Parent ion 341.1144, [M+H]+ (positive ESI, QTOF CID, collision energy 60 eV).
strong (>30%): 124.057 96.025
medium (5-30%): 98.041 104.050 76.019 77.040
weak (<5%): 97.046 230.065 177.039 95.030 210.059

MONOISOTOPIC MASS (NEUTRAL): 340.1060. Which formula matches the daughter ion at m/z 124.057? C7H7FN+. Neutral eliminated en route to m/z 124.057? C7H6F3N5. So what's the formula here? C14H12F4N6. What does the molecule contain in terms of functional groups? aniline nitrogen; pyridine; pyrimidine; trifluoromethyl; aryl fluoride. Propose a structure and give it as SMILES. Cc1cc(NCCc2ccc(F)cn2)n2nc(C(F)(F)F)nc2n1.
